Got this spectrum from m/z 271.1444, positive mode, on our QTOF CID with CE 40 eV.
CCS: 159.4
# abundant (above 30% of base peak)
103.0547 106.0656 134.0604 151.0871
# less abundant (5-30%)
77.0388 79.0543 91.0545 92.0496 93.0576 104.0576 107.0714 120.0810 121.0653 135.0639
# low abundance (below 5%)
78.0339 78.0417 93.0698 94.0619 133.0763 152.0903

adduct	[M+H]+
neutral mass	270.1368
diagnostic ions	91.0545 = benzyl/tropylium; 77.0388 = phenyl
formula	C16H18N2O2
smiles	O=C(CCc1cccnc1)NC(CO)c1ccccc1
